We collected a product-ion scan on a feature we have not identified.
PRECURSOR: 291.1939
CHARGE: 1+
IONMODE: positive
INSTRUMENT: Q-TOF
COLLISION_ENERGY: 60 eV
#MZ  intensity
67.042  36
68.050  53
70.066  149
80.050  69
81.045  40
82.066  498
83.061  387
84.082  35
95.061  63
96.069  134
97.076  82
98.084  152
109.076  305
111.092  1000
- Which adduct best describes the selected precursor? [M+H]+
- MS2 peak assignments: 111.092 C6H11N2+; 109.076 C6H9N2+; 98.084 C5H10N2+; 97.076 C5H9N2+; 96.069 C5H8N2+; 83.061 C4H7N2+; 82.066 C5H8N+; 70.066 C4H8N+
- From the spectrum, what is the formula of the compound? C14H22N6O
- Elucidated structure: C1CN(C)C(c2nc(C)no2)CN1CCc1ccnn1C
